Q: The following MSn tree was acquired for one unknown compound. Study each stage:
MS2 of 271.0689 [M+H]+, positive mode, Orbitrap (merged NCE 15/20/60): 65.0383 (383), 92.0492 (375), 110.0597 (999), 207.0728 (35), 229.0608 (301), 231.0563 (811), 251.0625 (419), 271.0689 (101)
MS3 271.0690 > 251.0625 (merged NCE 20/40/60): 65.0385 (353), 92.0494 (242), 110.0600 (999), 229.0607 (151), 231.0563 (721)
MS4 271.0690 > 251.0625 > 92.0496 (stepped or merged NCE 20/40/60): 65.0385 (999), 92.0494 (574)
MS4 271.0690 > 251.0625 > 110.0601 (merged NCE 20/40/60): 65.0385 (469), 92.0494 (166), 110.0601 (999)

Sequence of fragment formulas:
C12H10F3N2O2+ -(FH)-> C12H9F2N2O2+ -(C6H3F2NO2)-> C6H6N+
From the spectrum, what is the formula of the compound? C12H9F3N2O2. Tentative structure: c1cccnc1Cn1cc(C(=O)O)c(C(F)(F)F)c1.
